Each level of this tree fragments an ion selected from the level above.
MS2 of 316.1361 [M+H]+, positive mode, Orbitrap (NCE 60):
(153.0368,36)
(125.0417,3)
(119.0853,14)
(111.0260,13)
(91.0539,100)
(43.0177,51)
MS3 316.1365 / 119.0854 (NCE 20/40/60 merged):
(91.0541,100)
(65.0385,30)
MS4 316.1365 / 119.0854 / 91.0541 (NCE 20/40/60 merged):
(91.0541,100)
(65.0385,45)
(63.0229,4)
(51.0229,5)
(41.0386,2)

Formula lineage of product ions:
C18H22NO2S+, minus C9H11NO2S gives C9H11+, minus C2H4 gives C7H7+
Formula	C18H21NO2S
Smiles	O=C(NCCc1ccc(C(C)=O)s1)C(CC)c1ccccc1
